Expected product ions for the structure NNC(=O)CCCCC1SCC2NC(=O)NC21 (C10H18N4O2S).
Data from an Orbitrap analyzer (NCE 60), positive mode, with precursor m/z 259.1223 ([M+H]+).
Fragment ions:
mass_to_charge = 97.039 | ab = 100 | ann = C4H5N2O+; mass_to_charge = 123.026 | ab = 68 | ann = C7H7S+; mass_to_charge = 97.010 | ab = 57 | ann = C5H5S+; mass_to_charge = 105.070 | ab = 45; mass_to_charge = 79.054 | ab = 30 | ann = C6H7+; mass_to_charge = 139.058 | ab = 30 | ann = C8H11S+; mass_to_charge = 166.069 | ab = 29 | ann = C9H12NS+; mass_to_charge = 67.054 | ab = 24 | ann = C5H7+
mass_to_charge = 227.085 | ab = 19 | ann = C10H15N2O2S+; mass_to_charge = 55.054 | ab = 16 | ann = C4H7+; mass_to_charge = 76.021 | ab = 14 | ann = C2H6NS+; mass_to_charge = 111.026 | ab = 14 | ann = C6H7S+; mass_to_charge = 81.070 | ab = 13 | ann = C6H9+; mass_to_charge = 82.029 | ab = 13 | ann = C4H4NO+; mass_to_charge = 184.079 | ab = 13 | ann = C9H14NOS+; mass_to_charge = 167.053 | ab = 12 | ann = C9H11OS+
